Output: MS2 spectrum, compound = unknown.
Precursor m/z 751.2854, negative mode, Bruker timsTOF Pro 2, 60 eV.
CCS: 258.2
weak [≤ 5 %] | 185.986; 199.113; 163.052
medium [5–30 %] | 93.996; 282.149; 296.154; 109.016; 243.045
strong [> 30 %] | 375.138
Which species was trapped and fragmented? [2M-H]-
Composition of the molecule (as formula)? C19H24N2O4S
Candidate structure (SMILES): O=C(c1coc(S(=O)(=O)NC)c1)N(Cc1ccc(C(C)C)cc1)C1CC1
